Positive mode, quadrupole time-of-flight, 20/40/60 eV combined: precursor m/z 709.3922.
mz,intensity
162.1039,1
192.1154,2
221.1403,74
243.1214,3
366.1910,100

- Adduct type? [2M+Na]+
- Write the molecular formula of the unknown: C18H25N5O2
- Degrees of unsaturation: 9
- Proposed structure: CNC(=O)C1CN(Cc2noc3c2CCCC3)CC1c1cnn(C)c1
